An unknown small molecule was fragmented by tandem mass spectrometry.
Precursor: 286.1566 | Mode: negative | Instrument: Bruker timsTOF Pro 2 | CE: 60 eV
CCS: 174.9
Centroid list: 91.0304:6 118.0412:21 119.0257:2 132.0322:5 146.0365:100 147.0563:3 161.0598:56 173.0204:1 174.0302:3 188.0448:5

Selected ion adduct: [M-H]-. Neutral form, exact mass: 287.1634. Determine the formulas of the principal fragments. 188.0448 C9H6N3O2-, 174.0302 C8H4N3O2-, 146.0365 C7H4N3O-, 132.0322 C7H4N2O-, 118.0412 C6H4N3-. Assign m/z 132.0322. C7H4N2O-. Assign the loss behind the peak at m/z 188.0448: C7H14. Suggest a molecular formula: C16H21N3O2. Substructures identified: amide; benzene ring; imidazole. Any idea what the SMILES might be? c1c(NC(=O)C2CCCCCC2)ccc2[nH]c(=O)n(C)c12.
